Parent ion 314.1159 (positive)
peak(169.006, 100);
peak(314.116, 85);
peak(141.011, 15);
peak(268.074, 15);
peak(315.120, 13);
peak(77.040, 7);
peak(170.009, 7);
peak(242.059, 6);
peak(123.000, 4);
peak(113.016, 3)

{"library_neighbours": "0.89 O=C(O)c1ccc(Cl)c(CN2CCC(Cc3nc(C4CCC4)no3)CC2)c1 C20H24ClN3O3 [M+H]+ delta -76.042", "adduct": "[M+H]+", "candidate_formulas": "C15H20ClNO4 (+1.7 ppm), C11H13F2N7O2 (-4.0 ppm), C14H17F2N3OS (+8.3 ppm), C11H24NO5PS (-8.5 ppm); 45 CHNOPSFCl formulas within 10 ppm", "formula": "C15H20ClNO4", "neutral_losses": "C2H6O (ethanol) to 268.074", "groups": "carboxylic acid, tertiary amine, benzene ring, morpholine, aryl chloride", "smiles": "CCOCC1CN(Cc2cc(C(=O)O)ccc2Cl)CCO1", "instrument": "Bruker timsTOF Pro 2", "collision_energy": "20/40/60 eV combined", "ccs": "173.0"}
